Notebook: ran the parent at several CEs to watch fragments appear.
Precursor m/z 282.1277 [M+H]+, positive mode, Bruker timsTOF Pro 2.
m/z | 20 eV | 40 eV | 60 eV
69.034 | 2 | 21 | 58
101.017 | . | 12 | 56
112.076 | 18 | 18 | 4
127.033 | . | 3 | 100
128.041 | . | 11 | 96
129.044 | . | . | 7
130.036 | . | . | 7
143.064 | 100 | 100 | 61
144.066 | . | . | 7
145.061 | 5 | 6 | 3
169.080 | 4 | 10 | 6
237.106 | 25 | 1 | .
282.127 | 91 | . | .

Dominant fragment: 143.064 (C6H11N2S+) at low energy, 127.033 (C5H7N2S+) at high energy.
1. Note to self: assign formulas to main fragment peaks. 237.106 C12H17N2OS+; 143.064 C6H11N2S+; 128.041 C5H8N2S+; 127.033 C5H7N2S+; 112.076 C6H10NO+; 101.017 C3H5N2S+; 69.034 C4H5O+
2. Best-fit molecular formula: C13H19N3O2S
3. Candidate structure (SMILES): CC1CC(=O)NC(C(=O)Nc2ncc(C(C)C)s2)C1
